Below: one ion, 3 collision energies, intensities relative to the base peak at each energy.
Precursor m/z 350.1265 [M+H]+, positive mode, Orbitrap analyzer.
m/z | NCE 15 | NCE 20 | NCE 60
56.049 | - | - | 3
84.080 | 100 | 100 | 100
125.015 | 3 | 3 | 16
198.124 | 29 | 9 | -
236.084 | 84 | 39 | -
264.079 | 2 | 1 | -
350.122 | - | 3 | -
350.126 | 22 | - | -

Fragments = 236.084 C13H15ClNO+, 198.124 C9H16N3O2+, 125.015 C7H6Cl+, 84.080 C5H10N+
Formula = C17H20ClN3O3
Smiles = COCc1noc(C2CCCCN2C(=O)Cc2ccccc2Cl)n1
